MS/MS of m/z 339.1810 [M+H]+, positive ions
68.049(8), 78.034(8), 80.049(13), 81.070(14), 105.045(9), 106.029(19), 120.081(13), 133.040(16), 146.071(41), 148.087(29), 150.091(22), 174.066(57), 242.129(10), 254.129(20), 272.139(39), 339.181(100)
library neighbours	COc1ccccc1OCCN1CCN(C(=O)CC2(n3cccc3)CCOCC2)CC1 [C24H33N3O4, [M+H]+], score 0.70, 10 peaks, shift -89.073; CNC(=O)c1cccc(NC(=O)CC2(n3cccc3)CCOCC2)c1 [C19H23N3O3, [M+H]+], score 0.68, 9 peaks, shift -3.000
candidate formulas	C16H26ClF3N2 (+0.2 ppm), C9H20F2N10O2 (-0.5 ppm), C15H27FO7 (-1.1 ppm), C19H22N4O2 (-1.6 ppm); 20 CHNOPSFCl formulas within 5 ppm
formula	C19H22N4O2
precursor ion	C19H23N4O2+
smiles	Cc1nc2ccc(NC(=O)CC3(n4cccc4)CCOCC3)cc2[nH]1
instrument	Orbitrap ID-X, MSn scans merged into one pseudo-MS2
collision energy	stepped or merged NCE 20/30/40/45/60
